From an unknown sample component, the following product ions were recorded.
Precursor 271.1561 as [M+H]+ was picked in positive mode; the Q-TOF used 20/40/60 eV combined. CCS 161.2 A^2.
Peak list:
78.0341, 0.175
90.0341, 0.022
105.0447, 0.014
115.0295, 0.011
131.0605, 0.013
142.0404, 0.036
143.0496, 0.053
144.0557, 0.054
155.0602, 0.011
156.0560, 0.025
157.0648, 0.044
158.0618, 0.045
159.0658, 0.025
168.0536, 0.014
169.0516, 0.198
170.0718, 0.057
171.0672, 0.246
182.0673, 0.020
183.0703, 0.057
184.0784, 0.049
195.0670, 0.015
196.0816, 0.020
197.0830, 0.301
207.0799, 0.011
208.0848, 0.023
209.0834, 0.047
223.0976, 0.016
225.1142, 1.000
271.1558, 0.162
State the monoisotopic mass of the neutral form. 270.1481. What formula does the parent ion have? C15H19N4O+. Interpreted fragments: 197.0830 C11H9N4+; 171.0672 C9H7N4+; 169.0516 C9H5N4+. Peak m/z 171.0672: C9H7N4+. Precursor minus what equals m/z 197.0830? C4H10O. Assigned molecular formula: C15H18N4O. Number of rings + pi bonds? 9. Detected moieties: aniline nitrogen, nitrile, pyridine, piperidine, imidazole. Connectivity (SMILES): CCOC1CCCN(c2nc3ccccn3c2C#N)C1. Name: 2-(3-ethoxypiperidin-1-yl)imidazo[1,2-a]pyridine-3-carbonitrile.
